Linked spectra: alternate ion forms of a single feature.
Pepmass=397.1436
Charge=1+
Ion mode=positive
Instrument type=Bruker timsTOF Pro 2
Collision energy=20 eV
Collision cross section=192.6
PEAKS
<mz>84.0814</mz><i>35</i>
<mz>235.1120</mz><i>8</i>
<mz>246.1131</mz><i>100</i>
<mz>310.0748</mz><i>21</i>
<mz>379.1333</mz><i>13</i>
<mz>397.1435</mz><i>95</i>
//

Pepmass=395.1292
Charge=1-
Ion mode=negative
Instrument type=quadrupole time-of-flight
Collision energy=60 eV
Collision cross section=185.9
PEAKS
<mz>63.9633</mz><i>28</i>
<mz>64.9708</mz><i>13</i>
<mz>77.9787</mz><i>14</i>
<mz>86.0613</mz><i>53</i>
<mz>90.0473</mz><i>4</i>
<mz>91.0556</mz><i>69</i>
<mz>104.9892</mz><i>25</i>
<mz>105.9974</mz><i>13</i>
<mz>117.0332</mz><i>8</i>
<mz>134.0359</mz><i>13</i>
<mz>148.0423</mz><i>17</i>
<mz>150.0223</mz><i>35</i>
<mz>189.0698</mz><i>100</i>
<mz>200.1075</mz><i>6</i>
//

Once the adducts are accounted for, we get 396.1363 from 397.1436 as [M+H]+; 396.1365 from 395.1292 as [M-H]-.
formula: C18H24N2O6S
fragments: from the [M-H]- precursor, 189.0698 C7H13N2O2S-, 150.0223 C4H8NO3S-, 91.0556 C7H7-, 86.0613 C4H8NO-, 63.9633 O2S-
smiles: C1COCCN1S(=O)(=O)C1CCCN(C(=O)Cc2ccc(C(=O)O)cc2)C1
